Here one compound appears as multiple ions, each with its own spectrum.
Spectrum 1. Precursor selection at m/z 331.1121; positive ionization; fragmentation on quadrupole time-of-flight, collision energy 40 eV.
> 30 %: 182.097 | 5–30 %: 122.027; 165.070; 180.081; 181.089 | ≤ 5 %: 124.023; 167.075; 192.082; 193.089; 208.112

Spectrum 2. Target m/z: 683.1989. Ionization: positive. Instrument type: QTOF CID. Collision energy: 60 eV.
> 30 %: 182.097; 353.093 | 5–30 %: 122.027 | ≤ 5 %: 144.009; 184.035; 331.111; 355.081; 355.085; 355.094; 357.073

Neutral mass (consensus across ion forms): 330.1048 from 331.1121 as [M+H]+; 330.1048 from 683.1989 as [2M+Na]+
- Elemental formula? C17H18N2O3S
- Main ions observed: from the [2M+Na]+ precursor, 353.093 C17H18N2NaO3S+; 144.009 C3H7NNaO2S+; 122.027 C3H8NO2S+
- Connectivity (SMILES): CC(NS(C)(=O)=O)C(=O)Nc1ccc2c(c1)Cc1ccccc1-2
